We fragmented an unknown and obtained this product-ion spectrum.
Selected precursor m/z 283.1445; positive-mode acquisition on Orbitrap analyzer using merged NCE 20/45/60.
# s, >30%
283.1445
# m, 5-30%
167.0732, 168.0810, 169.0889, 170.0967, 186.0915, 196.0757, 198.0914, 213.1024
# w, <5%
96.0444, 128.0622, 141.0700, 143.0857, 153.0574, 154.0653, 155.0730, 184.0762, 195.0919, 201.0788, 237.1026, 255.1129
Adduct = [M+H]+
Formula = C17H18N2O2
Smiles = O1CCC(NC(=O)c2cncc(-c3cccc(C)c3)c2)C1
